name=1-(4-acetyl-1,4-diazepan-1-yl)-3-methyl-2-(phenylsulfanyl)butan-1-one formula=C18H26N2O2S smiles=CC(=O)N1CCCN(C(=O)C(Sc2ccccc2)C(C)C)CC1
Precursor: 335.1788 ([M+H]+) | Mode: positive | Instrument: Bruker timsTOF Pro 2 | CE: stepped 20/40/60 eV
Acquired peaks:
- 335.1793:31 C18H27N2O2S+
- 293.1690:3 C16H25N2OS+
- 165.0744:45 C10H13S+
- 163.0585:5 C10H11S+
- 143.1187:100 C7H15N2O+
- 126.0922:3 C7H12NO+
- 123.0272:29 C7H7S+
- 109.0113:8 C6H5S+
- 101.1080:14 C5H13N2+
- 100.0764:20 C5H10NO+
- 87.0268:3 C4H7S+
